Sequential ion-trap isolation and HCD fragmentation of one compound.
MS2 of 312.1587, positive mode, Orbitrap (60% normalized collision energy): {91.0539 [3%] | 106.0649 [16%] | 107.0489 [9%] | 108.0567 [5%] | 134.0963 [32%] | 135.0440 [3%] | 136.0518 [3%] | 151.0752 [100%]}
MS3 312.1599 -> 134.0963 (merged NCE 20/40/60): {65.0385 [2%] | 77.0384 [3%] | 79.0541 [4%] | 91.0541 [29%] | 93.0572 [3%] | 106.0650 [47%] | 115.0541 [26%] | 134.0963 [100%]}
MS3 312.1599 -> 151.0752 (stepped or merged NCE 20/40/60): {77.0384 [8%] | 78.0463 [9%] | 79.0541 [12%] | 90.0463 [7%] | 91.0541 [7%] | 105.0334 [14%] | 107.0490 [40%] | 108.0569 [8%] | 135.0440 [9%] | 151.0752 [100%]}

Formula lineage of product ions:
C19H22NO3+ -(C10H10O3)-> C9H12N+
C19H22NO3+ -(C10H11NO)-> C9H11O2+
Precursor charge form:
[M+H]+
Formula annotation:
C19H21NO3
Translate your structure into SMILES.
COc1ccc(CC(=O)Nc2ccc3c(c2)CCC3)cc1OC
What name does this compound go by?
N-(2,3-dihydro-1H-inden-5-yl)-2-(3,4-dimethoxyphenyl)acetamide
